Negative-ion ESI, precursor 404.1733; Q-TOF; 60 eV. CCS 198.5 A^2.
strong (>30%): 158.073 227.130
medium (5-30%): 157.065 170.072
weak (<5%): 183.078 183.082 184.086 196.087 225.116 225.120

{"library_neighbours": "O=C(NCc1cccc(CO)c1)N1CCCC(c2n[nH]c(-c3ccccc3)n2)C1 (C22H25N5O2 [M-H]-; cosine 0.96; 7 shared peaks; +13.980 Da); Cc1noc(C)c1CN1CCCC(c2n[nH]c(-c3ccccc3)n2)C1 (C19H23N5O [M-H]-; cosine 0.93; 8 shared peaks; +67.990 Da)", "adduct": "[M-H]-", "candidate_formulas": "C21H31Cl2F2N (+1.0 ppm), C22H23N5O3 (+1.2 ppm), C13H31N3O9S (+6.1 ppm); 106 CHNOPSFCl formulas within 10 ppm", "formula": "C22H23N5O3", "rdbe": "14", "smiles": "O=C(NCc1ccc2c(c1)OCO2)N1CCCC(c2n[nH]c(-c3ccccc3)n2)C1"}
